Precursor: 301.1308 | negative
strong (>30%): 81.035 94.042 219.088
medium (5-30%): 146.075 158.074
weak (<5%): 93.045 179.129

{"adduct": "[M-H]-", "candidate_formulas": "C14H26Cl2F2 (+0.4 ppm), C15H18N4O3 (+0.6 ppm), C12H19FN4O4 (-3.2 ppm), C14H22O7 (+5.0 ppm), C10H24F2N4S2 (-9.8 ppm); 34 CHNOPSFCl formulas within 10 ppm", "formula": "C15H18N4O3", "fragments": "219.088 C10H11N4O2-, 179.129 C9H15N4-, 158.074 C9H8N3-, 94.042 C4H4N3-, 93.045 C5H5N2-, 81.035 C5H5O-", "smiles": "Cc1ccoc1C(=O)NC1CCOCC1Nc1ccncn1", "instrument": "Bruker timsTOF Pro 2", "collision_energy": "40 eV", "ccs": "173.0"}
